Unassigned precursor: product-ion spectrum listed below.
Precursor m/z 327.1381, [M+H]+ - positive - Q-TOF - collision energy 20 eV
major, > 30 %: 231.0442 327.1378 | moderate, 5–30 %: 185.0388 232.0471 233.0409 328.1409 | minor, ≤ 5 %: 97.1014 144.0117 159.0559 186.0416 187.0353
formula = C15H22N2O4S
smiles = CN(CC(=O)OC1CCCCCC1)S(=O)(=O)c1cccnc1
